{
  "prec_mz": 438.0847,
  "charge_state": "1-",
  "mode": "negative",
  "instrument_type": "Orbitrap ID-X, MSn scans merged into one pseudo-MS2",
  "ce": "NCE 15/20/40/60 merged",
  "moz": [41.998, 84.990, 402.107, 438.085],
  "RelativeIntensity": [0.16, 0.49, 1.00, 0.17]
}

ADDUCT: [M+Cl]-
CANDIDATE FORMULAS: C16H28Cl2FNO3S (+0.5 ppm), C20H16F3N3O3 (+2.3 ppm), C19H27Cl2NO2S (+3.3 ppm), C22H23ClFNOS (-4.9 ppm); 86 CHNOPSFCl formulas within 5 ppm
FORMULA: C20H16F3N3O3
PRECURSOR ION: C20H16ClF3N3O3-
SMILES: O=C1NCCN(C(=O)c2ccc3cc[nH]c3c2)C1c1ccc(OC(F)(F)F)cc1
